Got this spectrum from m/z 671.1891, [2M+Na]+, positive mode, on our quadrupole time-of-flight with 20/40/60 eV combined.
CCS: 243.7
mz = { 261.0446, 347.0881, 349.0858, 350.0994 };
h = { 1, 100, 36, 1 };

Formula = C14H17ClN4O3
